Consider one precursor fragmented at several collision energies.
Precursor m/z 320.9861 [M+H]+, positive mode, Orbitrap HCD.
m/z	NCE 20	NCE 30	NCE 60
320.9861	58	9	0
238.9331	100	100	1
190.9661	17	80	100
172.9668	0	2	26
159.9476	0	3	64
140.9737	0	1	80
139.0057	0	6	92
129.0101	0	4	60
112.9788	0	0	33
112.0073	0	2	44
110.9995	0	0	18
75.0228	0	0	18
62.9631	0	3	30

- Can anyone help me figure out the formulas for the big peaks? 238.9331 C7H5Cl2O3S+; 159.9476 C6H2Cl2O+; 112.0073 C6H5Cl+; 110.9995 C6H4Cl+
- What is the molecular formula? C11H10Cl2N2O3S
- Proposed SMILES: S(=O)(=O)(c1ccc(Cl)c(Cl)c1OC)n1cnc(C)c1
- Best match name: 1-((3,4-dichloro-2-methoxyphenyl)sulfonyl)-4-methyl-1H-imidazole
